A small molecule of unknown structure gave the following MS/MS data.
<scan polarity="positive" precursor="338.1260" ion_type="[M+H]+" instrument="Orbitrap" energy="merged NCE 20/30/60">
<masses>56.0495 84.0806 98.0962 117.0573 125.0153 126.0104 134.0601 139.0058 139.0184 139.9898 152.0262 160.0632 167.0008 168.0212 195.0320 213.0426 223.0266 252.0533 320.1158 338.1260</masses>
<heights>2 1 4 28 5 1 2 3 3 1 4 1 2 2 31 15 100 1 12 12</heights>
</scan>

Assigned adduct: [M+H]+. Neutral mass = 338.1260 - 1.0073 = 337.1187 Da.
Accurate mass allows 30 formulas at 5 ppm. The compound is C16H20ClN3O3 (-1.8 ppm, 8 rings plus double bonds).
My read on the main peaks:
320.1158 C16H19ClN3O2+, loss of water (H2O)
223.0266 C10H8ClN2O2+, loss of C6H13NO
213.0426 C9H10ClN2O2+, loss of C7H11NO
195.0320 C9H8ClN2O+, loss of C7H13NO2
125.0153 C7H6Cl+, loss of C9H15N3O3; chlorobenzyl
117.0573 C8H7N+, loss of C8H14ClN2O3
98.0962 C6H12N+, loss of C10H9ClN2O3
Observed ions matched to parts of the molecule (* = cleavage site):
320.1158 *C1CN(C(=O)c2cc(N3CCNC3=O)ccc2Cl)CCC1C
223.0266 *C(=O)c1cc(N2CCNC2=O)ccc1Cl
195.0320 *c1cc(N2CCNC2=O)ccc1Cl
98.0962 *C1CN(*)CCC1C
Output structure CC1CCN(C(=O)c2cc(N3CCNC3=O)ccc2Cl)CC1O, formula C16H20ClN3O3.
